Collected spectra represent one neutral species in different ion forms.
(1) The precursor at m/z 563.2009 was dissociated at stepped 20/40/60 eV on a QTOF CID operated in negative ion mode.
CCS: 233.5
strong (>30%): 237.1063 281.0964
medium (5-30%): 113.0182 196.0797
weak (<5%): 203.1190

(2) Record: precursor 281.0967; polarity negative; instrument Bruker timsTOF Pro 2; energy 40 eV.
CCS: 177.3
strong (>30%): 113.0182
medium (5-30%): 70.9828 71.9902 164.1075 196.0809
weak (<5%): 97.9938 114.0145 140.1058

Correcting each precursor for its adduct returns 282.1041 from 563.2009 as [2M-H]-, 282.1040 from 281.0967 as [M-H]-.
FORMULA: C13H18N2O3S
FRAGMENTS: from the [2M-H]- precursor, 281.0964 C13H17N2O3S-; 237.1063 C12H17N2OS-; 113.0182 C4H5N2S-
SMILES: O=C(O)c1csc(CNC(=O)C2CCCC(C)C2)n1
NAME: 2-{[(3-methylcyclohexyl)formamido]methyl}-1,3-thiazole-4-carboxylic acid
